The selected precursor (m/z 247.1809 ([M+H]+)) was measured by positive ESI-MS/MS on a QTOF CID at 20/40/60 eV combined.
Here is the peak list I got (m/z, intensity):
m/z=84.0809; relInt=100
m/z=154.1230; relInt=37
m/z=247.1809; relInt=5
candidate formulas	C15H22N2O (+1.7 ppm), C12H23FN2O2 (-3.0 ppm), C13H27O2P (-5.1 ppm), C14H27ClO (-5.8 ppm), C8H19FN8 (+7.9 ppm)
formula	C15H22N2O
fragments	154.1230 C9H16NO+, 84.0809 C5H10N+
diagnostic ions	84.0809 = tetrahydropyridinium (piperidine type)
smiles	CCCC(=O)N1CCCC(Nc2ccccc2)C1
